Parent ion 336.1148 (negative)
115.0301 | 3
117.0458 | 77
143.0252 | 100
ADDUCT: [M-H]-
FORMULA: C19H16FN3O2
PRECURSOR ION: C19H15FN3O2-
RDBE: 13
GROUPS: amide; nitrile; benzene ring; pyrrolidine; aryl fluoride
NAME: N-(4-cyanophenyl)-2-[3-(3-fluorophenyl)pyrrolidin-1-yl]-2-oxoacetamide
SMILES: N#Cc1ccc(NC(=O)C(=O)N2CCC(c3cccc(F)c3)C2)cc1
INSTRUMENT: Bruker timsTOF Pro 2
COLLISION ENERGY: 40 eV
CCS: 185.6
